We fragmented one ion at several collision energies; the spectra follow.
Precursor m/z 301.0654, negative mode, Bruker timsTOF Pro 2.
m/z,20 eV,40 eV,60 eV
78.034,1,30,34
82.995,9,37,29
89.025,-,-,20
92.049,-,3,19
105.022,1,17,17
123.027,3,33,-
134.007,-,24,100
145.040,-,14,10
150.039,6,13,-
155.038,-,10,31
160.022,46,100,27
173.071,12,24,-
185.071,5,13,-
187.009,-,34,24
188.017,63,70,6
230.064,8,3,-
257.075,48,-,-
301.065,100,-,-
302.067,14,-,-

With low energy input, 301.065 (C15H13N2O3S-) is the prominent product ion; with high energy input, 134.007 (C7H4NS-) is.
1. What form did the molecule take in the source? [M-H]-
2. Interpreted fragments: 257.075 C14H13N2OS-; 185.071 C11H9N2O-; 173.071 C10H9N2O-; 160.022 C9H6NS-; 155.038 C10H5NO-; 150.039 C8H8NS-; 145.040 C8H5N2O-; 134.007 C7H4NS-
3. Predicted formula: C15H14N2O3S
4. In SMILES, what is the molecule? O=C(O)c1cccc(C(=O)N2CCCC2c2cccs2)n1
